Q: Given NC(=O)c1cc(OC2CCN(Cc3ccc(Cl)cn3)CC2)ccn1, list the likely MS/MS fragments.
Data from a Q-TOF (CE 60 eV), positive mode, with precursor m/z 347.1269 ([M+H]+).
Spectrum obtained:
(82.066, 5) <C5H8N+>
(90.034, 20) <C6H4N+>
(94.029, 7) <C5H4NO+>
(99.000, 16)
(126.011, 100) <C6H5ClN+>
(146.060, 10) <C9H8NO+>
(151.019, 4)
(155.037, 4) <C7H8ClN2+>
